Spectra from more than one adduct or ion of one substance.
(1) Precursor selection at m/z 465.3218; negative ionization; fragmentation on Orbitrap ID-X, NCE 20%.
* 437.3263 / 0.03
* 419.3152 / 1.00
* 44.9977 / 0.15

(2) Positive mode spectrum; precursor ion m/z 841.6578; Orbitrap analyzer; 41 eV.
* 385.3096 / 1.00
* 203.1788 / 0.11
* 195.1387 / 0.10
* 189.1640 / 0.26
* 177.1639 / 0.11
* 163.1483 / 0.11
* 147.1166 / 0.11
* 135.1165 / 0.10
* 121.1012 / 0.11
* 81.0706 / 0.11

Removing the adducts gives 420.3236 from 465.3218 as [M+HCOO]-, 420.3253 from 841.6578 as [2M+H]+.
Deduce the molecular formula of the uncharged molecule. C26H44O4
Annotated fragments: from the [2M+H]+ precursor, 385.3096 C26H41O2+, 189.1640 C14H21+, 177.1639 C13H21+, 121.1012 C9H13+, 81.0706 C6H9+
Classification: Bile acids, alcohols and derivatives
Structure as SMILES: CCC1C(O)C2C3CCC(C(C)CCC(=O)O)C3(C)CCC2C2(C)CCC(O)CC12
Give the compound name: Obeticholic acid
